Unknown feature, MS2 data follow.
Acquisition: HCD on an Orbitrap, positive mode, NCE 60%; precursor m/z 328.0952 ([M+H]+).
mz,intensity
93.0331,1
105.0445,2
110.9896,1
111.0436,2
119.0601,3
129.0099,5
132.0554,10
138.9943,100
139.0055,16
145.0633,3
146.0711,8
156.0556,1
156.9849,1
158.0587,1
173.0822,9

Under [M+H]+, neutral M equals 328.0952 - 1.0073 = 327.0879 Da.
formula_candidates=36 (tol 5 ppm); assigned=C16H14ClN5O; error=-2.3 ppm; rdbe=12
How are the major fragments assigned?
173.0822 C9H9N4+, loss of C7H6ClNO
138.9943 C7H4ClO+, loss of C9H11N5
Candidate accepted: Cn1cc(-c2nccnc2CNC(=O)c2ccccc2Cl)cn1, C16H14ClN5O.
